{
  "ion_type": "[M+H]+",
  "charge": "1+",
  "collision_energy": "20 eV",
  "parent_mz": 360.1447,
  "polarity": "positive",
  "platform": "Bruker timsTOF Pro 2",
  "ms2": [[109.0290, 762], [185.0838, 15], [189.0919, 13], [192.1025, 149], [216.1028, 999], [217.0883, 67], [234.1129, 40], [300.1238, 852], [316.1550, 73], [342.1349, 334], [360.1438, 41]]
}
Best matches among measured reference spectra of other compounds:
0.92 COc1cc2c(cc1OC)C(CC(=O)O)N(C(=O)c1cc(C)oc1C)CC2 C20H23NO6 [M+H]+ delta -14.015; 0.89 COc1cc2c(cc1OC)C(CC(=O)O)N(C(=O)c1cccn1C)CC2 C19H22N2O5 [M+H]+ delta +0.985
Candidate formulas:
C15H17F4N5O (+1.4 ppm), C19H21NO6 (+1.5 ppm), C12H27ClFN5S2 (-1.7 ppm); 69 CHNOPSFCl formulas within 10 ppm
Elemental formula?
C19H21NO6
Which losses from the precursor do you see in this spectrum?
H2O (water) to 342.1349, CO2 (carbon dioxide) to 316.1550, C2H4O2 (acetic acid) to 300.1238
Best-matching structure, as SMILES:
COc1cc2c(cc1OC)C(CC(=O)O)N(C(=O)c1ccoc1C)CC2
Name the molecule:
2-[6,7-dimethoxy-2-(2-methylfuran-3-carbonyl)-1,2,3,4-tetrahydroisoquinolin-1-yl]acetic acid
